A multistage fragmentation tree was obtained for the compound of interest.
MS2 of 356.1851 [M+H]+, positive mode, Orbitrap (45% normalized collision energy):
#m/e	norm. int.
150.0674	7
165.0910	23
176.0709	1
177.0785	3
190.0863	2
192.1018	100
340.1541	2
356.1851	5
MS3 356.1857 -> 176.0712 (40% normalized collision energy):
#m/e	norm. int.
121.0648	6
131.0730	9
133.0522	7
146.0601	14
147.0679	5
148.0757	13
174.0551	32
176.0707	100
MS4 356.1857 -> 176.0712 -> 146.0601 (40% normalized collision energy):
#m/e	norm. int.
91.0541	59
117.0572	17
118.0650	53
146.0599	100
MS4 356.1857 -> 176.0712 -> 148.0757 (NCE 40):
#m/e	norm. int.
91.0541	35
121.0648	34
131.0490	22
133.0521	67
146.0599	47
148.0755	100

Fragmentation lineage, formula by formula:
C21H26NO4+ -(C11H16O2)-> C10H10NO2+ -(CH2O)-> C9H8NO+
C21H26NO4+ -(C11H16O2)-> C10H10NO2+ -(CO)-> C9H10NO+
- Predicted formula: C21H25NO4
- So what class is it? Alkaloids and derivatives / Protoberberine alkaloids and derivatives
- What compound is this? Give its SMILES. COc1cc2c(cc1OC)C1Cc3ccc(OC)c(OC)c3CN1CC2
- Name: D-Tetrahydropalmatine
- Isolated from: Corydalis cava, Stephania venosa and 49 more
